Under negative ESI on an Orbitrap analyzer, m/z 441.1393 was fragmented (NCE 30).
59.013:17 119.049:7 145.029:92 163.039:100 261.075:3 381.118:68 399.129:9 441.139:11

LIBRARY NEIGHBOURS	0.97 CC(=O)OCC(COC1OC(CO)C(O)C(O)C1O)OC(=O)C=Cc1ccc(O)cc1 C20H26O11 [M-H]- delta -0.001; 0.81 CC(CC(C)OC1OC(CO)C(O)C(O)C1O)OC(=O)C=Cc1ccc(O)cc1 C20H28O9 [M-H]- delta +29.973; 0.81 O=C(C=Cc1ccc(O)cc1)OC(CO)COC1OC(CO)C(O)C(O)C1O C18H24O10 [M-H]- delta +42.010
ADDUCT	[M-H]-
CANDIDATE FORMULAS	C20H26O11 (-2.1 ppm), C13H25F2N8O3PS (-2.3 ppm), C14H30ClF3N4O2S2 (+3.4 ppm); 127 CHNOPSFCl formulas within 5 ppm
FORMULA	C20H26O11
FRAGMENTS	381.118 C18H21O9-, 163.039 C9H7O3-, 145.029 C9H5O2-
RDBE	8
CLASS	Glycerolipids
GROUPS	ester, phenol, alcohol, glycoside, benzene ring
SMILES	O=C(C)OCC(COC(=O)C=Cc1ccc(O)cc1)OC1OC(CO)C(O)C(O)C1O
NAME	Regaloside B
